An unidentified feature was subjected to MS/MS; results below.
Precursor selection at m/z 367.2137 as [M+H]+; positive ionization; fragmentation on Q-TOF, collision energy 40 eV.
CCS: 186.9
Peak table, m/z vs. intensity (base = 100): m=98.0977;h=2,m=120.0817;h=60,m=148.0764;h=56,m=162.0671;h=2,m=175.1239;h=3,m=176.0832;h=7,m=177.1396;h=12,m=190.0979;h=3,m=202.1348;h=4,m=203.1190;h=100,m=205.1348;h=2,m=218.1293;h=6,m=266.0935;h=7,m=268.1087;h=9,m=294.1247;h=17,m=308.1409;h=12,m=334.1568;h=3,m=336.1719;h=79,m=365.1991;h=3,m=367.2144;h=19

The [M+H]+ assignment implies a neutral mass of 367.2137 - 1.0073 = 366.2064 Da.
10 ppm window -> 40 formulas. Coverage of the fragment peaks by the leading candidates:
C18H27FN4O3 -0.8 ppm, 63%
C21H26N4O2 +2.3 ppm, 94%
C11H24F2N10O2 +3.4 ppm, 81%
C16H27ClN8 +4.7 ppm, 78%
C14H23FN10O +6.5 ppm, 66%
Fragment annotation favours C21H26N4O2, with a +2.3 ppm error and RDBE of 11.
Fragment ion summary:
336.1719 C20H22N3O2+, loss of methylamine (CH5N)
308.1409 C18H18N3O2+, loss of C3H9N
294.1247 C17H16N3O2+, loss of C4H11N
203.1190 C12H15N2O+, loss of C9H12N2O
177.1396 C11H17N2+, loss of C10H10N2O2
148.0764 C9H10NO+, loss of C12H17N3O
120.0817 C8H10N+, loss of C13H17N3O2
Structural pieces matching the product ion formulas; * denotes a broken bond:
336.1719 *C(=O)c1ccc(CNC(=O)c2ccc(N3CCC(C)CC3)nc2)cc1
203.1190 *C(=O)c1ccc(N2CCC(C)CC2)nc1
177.1396 *c1ccc(N2CCC(C)CC2)nc1
148.0764 *Cc1ccc(C(=O)NC)cc1
Structure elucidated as CNC(=O)c1ccc(CNC(=O)c2ccc(N3CCC(C)CC3)nc2)cc1; its formula is C21H26N4O2.
